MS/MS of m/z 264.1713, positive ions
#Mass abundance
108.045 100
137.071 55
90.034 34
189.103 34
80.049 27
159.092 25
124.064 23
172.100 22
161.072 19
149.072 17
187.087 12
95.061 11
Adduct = [M+H]+
Candidate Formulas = C7H21N9S (-0.1 ppm), C11H22FN3O3 (-1.9 ppm), C14H21N3O2 (+2.5 ppm), C12H26NO3P (-3.8 ppm), C13H26ClNO2 (-4.5 ppm); 7 CHNOPSFCl formulas within 10 ppm
Formula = C14H21N3O2
Fragments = 189.103 C11H13N2O+; 137.071 C7H9N2O+; 108.045 C6H6NO+; 90.034 C6H4N+; 80.049 C5H6N+
Groups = amide; alcohol; pyridine; piperidine
Smiles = CNC(=O)CC1CCN(c2cc(CO)ccn2)CC1
Instrument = Bruker timsTOF Pro 2
Collision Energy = 60 eV
Ccs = 163.1
